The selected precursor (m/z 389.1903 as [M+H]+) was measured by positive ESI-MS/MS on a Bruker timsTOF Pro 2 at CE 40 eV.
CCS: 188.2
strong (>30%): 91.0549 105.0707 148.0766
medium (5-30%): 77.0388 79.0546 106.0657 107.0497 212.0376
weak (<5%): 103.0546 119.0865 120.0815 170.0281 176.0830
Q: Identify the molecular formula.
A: C21H28N2O3S
Q: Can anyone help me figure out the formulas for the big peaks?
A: 148.0766 C9H10NO+, 106.0657 C7H8N+, 105.0707 C8H9+, 91.0549 C7H7+, 79.0546 C6H7+
Q: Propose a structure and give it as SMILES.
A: CC(=O)Nc1cc(S(=O)(=O)NCC(Cc2ccccc2)C(C)C)ccc1C
Q: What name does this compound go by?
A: N-{5-[(2-benzyl-3-methylbutyl)sulfamoyl]-2-methylphenyl}acetamide
